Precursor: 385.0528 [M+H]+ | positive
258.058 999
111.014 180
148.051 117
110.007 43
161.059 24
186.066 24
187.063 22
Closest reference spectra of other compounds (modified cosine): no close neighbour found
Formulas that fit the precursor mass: C18H13ClN4O2S (+2.0 ppm), C11H12F3N4O6P (+2.3 ppm), C16H6F6N4O (+2.5 ppm); 216 CHNOPSFCl formulas within 10 ppm
Determine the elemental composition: C18H13ClN4O2S
Any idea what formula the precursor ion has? C18H14ClN4O2S+
Annotate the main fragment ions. 148.051 C7H6N3O+, 111.014 C5H5NS+, 110.007 C5H4NS+
Please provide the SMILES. c1(Cn2cnc3cnccc3c2=O)csc(COc2ccc(Cl)cc2)n1
Which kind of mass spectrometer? Bruker timsTOF Pro 2
Collision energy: 40 eV
Collision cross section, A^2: 176.3
